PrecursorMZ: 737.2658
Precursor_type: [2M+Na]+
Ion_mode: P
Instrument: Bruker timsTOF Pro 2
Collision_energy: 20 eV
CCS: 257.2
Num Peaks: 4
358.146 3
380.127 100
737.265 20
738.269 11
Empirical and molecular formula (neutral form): C20H20FNO4. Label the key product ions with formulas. 380.127 C20H20FNNaO4+.
